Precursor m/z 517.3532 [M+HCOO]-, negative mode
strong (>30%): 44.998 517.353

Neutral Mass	472.3553
Formula	C30H48O4
Precursor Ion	C31H49O6-
Class	Lipids and lipid-like molecules > Prenol lipids
Smiles	O=C1CCC2(C)C(CCC3(C)C2C(O)CC2=C(C(C)CC(O)C(O)C(=C)C)CCC23C)C1(C)C
Name	Alisol G
Reported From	Alisma plantago-aquatica
Instrument	Orbitrap ID-X
Collision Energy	20% (normalized)
